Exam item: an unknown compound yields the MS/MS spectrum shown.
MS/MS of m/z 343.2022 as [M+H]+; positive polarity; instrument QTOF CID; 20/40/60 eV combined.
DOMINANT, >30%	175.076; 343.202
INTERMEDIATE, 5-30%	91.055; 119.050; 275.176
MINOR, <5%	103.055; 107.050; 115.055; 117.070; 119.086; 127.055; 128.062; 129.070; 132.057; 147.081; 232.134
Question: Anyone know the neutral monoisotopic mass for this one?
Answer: 342.1943
Question: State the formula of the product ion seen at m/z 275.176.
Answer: C16H23N2O2+
Question: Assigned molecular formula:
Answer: C20H26N2O3
Question: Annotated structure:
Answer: C1(C(=O)N2CCCN(C(=O)c3cccc(C4CCOC4)c3)CC2)CC1
